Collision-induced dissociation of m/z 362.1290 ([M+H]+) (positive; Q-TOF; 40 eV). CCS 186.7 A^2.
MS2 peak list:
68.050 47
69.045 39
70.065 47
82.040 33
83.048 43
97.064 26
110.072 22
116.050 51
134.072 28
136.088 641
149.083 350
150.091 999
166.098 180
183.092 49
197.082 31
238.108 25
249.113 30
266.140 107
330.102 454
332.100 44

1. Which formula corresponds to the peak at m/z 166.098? C8H12N3O+
2. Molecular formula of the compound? C16H19N5O3S
3. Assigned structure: c1(C)cc(C#N)ccc1S(=O)(=O)NC1CCCn2nc(COC)nc21
